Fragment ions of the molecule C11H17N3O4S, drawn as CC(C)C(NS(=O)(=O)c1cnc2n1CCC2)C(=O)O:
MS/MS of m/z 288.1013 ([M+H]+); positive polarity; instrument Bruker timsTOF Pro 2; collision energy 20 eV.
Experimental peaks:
m/z 155.028;10 [C6H7N2OS+]|171.023;10 [C6H7N2O2S+]|173.038;2 [C6H9N2O2S+]|178.135;6|189.034;5|242.096;100 [C10H16N3O2S+]|288.102;31 [C11H18N3O4S+]
